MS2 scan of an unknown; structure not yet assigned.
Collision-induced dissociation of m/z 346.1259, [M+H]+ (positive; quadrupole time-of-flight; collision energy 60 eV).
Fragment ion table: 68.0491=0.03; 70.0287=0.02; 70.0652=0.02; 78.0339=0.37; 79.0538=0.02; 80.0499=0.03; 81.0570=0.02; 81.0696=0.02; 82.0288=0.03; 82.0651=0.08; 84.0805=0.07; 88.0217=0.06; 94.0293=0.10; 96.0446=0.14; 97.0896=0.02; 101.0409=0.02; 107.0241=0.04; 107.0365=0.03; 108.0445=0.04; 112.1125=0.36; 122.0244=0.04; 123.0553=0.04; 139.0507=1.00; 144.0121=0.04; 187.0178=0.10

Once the [M+H]+ adduct is accounted for, M = 346.1259 - 1.0073 = 345.1186 Da.
Mass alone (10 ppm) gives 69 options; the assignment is C14H23N3O3S2, error +1.6 ppm, RDBE 5.
With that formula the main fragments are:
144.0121 C5H6NO2S+, loss of C9H18N2OS
123.0553 C6H7N2O+, loss of C8H17NO2S2
112.1125 C7H14N+, loss of C7H10N2O3S2
108.0445 C6H6NO+, loss of C8H18N2O2S2
107.0241 C5H3N2O+, loss of C9H21NO2S2
94.0293 C5H4NO+, loss of C9H20N2O2S2
88.0217 C3H6NS+, loss of C11H18N2O3S
82.0651 C5H8N+, loss of C9H16N2O3S2
78.0339 C5H4N+, loss of C9H20N2O3S2
Fragmentation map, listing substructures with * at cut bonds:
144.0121 *c1cc(S(*)(=O)=O)cn1C
123.0553 *c1cc(C(N)=O)n(C)c1
108.0445 *C(=O)c1cc(*)cn1C
107.0241 *c1cc(C(N)=O)n(*)c1
The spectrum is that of 4-[(2,2-diethylthiomorpholin-4-yl)sulfonyl]-1-methyl-1H-pyrrole-2-carboxamide, C14H23N3O3S2, SMILES CCC1(CC)CN(S(=O)(=O)c2cc(C(N)=O)n(C)c2)CCS1.
